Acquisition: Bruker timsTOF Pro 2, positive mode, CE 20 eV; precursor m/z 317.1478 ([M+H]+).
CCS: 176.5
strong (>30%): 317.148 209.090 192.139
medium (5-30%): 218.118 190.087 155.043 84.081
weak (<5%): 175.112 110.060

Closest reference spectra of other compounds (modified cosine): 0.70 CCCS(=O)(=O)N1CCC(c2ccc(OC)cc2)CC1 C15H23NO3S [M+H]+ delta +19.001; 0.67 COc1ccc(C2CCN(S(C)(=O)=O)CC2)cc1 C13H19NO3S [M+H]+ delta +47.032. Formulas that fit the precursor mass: C11H25ClN2O6 (+1.3 ppm), C15H19F3N2O2 (+2.1 ppm), C11H21N6O3P (-2.4 ppm), C20H22ClF (+3.5 ppm), C18H18F2N2O (+5.7 ppm); 43 CHNOPSFCl formulas within 10 ppm. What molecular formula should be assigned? C15H19F3N2O2. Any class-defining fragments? 84.081 = tetrahydropyridinium (piperidine type). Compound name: 4-(4-methoxyphenyl)-N-(2,2,2-trifluoroethyl)piperidine-1-carboxamide. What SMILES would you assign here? COc1ccc(C2CCN(C(=O)NCC(F)(F)F)CC2)cc1.
